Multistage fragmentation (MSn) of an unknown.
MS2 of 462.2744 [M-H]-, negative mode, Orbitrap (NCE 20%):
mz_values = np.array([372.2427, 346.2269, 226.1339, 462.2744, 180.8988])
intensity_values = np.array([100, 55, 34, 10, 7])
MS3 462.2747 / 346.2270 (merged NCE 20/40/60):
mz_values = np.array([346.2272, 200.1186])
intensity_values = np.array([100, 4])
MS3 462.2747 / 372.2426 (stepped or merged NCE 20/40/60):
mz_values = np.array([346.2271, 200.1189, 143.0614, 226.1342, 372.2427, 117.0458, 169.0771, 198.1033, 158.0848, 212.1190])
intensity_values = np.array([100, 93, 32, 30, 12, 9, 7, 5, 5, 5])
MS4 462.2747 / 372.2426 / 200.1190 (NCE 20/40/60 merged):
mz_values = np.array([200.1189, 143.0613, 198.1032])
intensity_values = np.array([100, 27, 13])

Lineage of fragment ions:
C28H36N3O3-, minus C5H8O3 gives C23H28N3-
C28H36N3O3-, minus C3H6O3 gives C25H30N3-, minus C13H16 gives C12H14N3-
Question: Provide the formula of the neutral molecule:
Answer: C28H37N3O3
Question: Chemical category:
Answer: Organoheterocyclic compounds > Benzimidazoles
Question: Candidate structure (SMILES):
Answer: CCOCCn1c(C2CCN(CCc3ccc(C(C)(C)C(=O)O)cc3)CC2)nc2ccccc21
Question: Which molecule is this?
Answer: Bilastine
